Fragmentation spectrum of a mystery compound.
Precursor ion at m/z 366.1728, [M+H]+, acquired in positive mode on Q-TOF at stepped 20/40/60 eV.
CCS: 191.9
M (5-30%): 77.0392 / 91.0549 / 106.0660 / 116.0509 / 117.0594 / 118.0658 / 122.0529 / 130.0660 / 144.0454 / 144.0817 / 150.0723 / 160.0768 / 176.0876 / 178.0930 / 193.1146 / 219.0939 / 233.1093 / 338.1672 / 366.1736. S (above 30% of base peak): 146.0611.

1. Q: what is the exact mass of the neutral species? 365.1652
2. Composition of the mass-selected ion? C20H21FN5O+
3. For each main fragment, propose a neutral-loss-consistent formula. 219.0939 C12H12FN2O+, 193.1146 C11H14FN2+, 178.0930 C10H11FN2+, 150.0723 C9H9FN+, 122.0529 C8H7F+
4. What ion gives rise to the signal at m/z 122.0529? C8H7F+
5. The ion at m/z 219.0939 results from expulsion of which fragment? C8H9N3
6. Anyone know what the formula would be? C20H20FN5O
7. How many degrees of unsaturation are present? 13
8. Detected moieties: amide, aniline nitrogen, benzene ring, piperazine, aryl fluoride
9. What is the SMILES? C(=O)(c1cn(-c2ccccc2)nn1)N1CCN(c2cccc(F)c2)CC1C
10. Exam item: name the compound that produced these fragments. 4-(3-fluorophenyl)-2-methyl-1-(1-phenyl-1H-1,2,3-triazole-4-carbonyl)piperazine
